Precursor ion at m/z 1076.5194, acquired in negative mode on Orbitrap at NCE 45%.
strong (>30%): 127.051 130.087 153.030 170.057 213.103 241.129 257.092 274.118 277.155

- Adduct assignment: [M-H]-
- Composition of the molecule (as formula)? C50H71N13O14
- Note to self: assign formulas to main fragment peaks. 277.155 C15H21N2O3-; 130.087 C6H12NO2-
- Structure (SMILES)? CCC(C)C(NC(=O)C(Cc1ccccc1)NC(=O)C(CCC(N)=O)NC(=O)CNC(=O)C(CC(N)=O)NC(=O)C(CCC(N)=O)NC(=O)C1CCCN1C(=O)C(CCC(N)=O)NC(=O)C(N)Cc1ccccc1)C(=O)O
- Known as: Nucleoprotein (396-404)
